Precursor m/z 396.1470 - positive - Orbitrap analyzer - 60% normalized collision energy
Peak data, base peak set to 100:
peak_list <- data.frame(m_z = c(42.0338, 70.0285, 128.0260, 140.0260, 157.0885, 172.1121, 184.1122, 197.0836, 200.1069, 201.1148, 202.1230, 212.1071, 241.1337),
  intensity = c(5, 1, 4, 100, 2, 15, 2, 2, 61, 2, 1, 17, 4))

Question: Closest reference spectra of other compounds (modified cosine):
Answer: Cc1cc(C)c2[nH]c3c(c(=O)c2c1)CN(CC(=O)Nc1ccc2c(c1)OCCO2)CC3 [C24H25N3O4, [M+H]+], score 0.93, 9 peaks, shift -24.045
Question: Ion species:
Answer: [M+H]+
Question: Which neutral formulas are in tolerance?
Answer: C22H22ClN3O2 (-0.8 ppm), C16H27Cl2F4NO (-2.2 ppm), C14H19FN9O2P (+3.5 ppm), C10H25ClF2N7O3P (-4.0 ppm), C15H18F5N5O2 (+4.2 ppm); 60 CHNOPSFCl formulas within 5 ppm
Question: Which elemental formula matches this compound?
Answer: C22H22ClN3O2
Question: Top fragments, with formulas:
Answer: 212.1071 C14H14NO+; 200.1069 C13H14NO+; 140.0260 C7H7ClN+
Question: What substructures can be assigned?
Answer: amide; tertiary amine; benzene ring; pyridine; aryl chloride
Question: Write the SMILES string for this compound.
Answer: Cc1ccc2c(c1)c(=O)c1c(n2C)CCN(CC(=O)Nc2ccccc2Cl)C1
Question: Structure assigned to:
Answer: N-(2-CHLOROPHENYL)-2-{5,8-DIMETHYL-10-OXO-1H,2H,3H,4H,5H,10H-BENZO[B]1,6-NAPHTHYRIDIN-2-YL}ACETAMIDE
